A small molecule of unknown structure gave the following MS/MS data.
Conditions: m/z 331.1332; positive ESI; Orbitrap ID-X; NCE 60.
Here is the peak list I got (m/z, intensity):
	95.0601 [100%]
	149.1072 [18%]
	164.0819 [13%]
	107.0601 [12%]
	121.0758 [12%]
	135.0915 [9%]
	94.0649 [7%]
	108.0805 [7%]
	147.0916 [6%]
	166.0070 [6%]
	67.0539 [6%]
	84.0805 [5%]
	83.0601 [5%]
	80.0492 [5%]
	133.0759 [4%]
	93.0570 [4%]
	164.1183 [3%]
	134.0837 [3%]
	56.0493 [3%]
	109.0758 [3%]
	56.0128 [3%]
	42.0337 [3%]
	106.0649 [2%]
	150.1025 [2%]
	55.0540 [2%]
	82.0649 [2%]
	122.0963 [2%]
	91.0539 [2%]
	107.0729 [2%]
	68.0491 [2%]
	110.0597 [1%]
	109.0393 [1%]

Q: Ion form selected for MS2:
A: [M+H]+
Q: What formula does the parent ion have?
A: C15H19N6OS+
Q: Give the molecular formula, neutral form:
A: C15H18N6OS
Q: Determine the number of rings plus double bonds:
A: 10
Q: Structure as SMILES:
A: O=C(Nc1snc(C)c1C#N)N1CCC(c2cnn(C)c2)CC1
